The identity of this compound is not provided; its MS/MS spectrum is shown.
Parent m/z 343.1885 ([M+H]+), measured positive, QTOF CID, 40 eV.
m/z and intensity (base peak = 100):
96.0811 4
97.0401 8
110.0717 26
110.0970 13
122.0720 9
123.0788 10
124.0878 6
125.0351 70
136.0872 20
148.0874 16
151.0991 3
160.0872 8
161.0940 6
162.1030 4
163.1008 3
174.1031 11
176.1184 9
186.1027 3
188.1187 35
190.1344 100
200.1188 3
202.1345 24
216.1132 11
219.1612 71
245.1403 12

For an [M+H]+ ion, the uncharged species has mass 343.1885 - 1.0073 = 342.1812 Da.
formula_candidates=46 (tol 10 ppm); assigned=C17H22N6O2; error=+2.3 ppm; rdbe=10
Peak-by-peak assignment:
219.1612 C12H19N4+, loss of C5H4N2O2
190.1344 C11H16N3+, loss of C6H7N3O2
188.1187 C11H14N3+, loss of C6H9N3O2
125.0351 C5H5N2O2+, loss of C12H18N4
110.0717 C5H8N3+, loss of C12H15N3O2
Record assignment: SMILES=Cn1c(C(=O)N2CC(c3nc(C4CC4)n[nH]3)C(C3CC3)C2)c[nH]c1=O; formula=C17H22N6O2
